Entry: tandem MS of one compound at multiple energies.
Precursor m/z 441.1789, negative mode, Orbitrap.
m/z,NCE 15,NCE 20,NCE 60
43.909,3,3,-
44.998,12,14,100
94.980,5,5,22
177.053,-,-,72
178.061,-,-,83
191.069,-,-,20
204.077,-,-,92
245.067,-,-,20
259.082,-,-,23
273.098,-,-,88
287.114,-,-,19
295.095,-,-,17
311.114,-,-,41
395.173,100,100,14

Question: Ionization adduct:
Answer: [M+HCOO]-
Question: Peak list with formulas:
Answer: 395.173 C21H23N4O4-; 311.114 C16H15N4O3-; 287.114 C14H15N4O3-; 273.098 C13H13N4O3-; 259.082 C12H11N4O3-; 245.067 C11H9N4O3-; 204.077 C10H10N3O2-; 178.061 C8H8N3O2-
Question: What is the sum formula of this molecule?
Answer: C21H24N4O4
Question: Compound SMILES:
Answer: Cn1c(=O)c2cc(C(=O)NCc3ccccc3)n(CC3CCCO3)c2n(C)c1=O
